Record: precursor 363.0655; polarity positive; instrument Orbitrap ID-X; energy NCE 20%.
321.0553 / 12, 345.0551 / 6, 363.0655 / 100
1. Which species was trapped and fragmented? [M+H]+
2. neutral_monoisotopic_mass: 362.0589
3. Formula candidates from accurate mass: C18H16Cl2N2O2 (-1.8 ppm), C10H16F2N2O8S (-3.6 ppm), C10H12F5N4O3P (+4.2 ppm), C16H14F4O3S (-4.8 ppm); 75 CHNOPSFCl formulas within 5 ppm
4. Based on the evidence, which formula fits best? C18H16Cl2N2O2
5. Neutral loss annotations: H2O (water) to 345.0551, C2H2O (ketene) to 321.0553
6. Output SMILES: CC(=O)N1CCCc2ccc(NC(=O)c3ccc(Cl)cc3Cl)cc21
